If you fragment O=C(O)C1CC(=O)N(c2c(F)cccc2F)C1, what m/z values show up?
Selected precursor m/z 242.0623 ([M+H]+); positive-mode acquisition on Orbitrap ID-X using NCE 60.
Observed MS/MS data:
STRONG (over 30%): 142.0460 | MEDIUM (5 to 30%): 113.0394; 140.0303 | WEAK (up to 5%): 75.0226; 95.0289; 120.0441; 122.0398; 128.0303; 148.0554
